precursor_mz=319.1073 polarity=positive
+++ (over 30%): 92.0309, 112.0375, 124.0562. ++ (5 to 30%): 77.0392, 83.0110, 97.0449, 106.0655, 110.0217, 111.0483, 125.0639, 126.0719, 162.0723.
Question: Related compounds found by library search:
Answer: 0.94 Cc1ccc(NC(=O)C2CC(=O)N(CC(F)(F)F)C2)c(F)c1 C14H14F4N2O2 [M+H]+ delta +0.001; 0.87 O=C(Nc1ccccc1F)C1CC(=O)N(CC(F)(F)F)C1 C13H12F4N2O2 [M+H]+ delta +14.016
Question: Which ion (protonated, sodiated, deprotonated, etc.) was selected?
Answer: [M+H]+
Question: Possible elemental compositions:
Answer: C14H14F4N2O2 (+2.8 ppm), C12H20ClN4O2P (-3.8 ppm), C8H22N4O5S2 (-9.9 ppm), C13H22ClF3OS (-10.0 ppm); 72 CHNOPSFCl formulas within 10 ppm
Question: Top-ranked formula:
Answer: C14H14F4N2O2
Question: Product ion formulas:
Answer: 125.0639 C7H8FN+, 124.0562 C7H7FN+, 112.0375 C3H5F3N+, 110.0217 C3H3F3N+, 92.0309 C3H4F2N+
Question: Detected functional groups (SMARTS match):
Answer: amide, lactam, benzene ring, trifluoromethyl, aryl fluoride
Question: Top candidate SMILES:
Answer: Cc1ccc(F)c(NC(=O)C2CC(=O)N(CC(F)(F)F)C2)c1
Question: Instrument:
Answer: Bruker timsTOF Pro 2
Question: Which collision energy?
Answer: 60 eV
Question: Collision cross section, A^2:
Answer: 170.6
